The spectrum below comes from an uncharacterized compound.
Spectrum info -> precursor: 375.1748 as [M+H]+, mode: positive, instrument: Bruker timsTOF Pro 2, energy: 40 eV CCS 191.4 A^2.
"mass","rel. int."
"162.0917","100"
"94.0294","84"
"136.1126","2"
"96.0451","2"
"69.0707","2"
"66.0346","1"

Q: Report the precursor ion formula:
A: C20H27N2O3S+
Q: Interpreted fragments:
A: 162.0917 C10H12NO+; 94.0294 C5H4NO+
Q: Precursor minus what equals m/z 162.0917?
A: C10H15NO2S
Q: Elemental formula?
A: C20H26N2O3S
Q: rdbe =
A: 9
Q: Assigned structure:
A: CCC(CS(=O)(=O)c1ccccc1)NC(=O)c1cccn1C1CCCC1
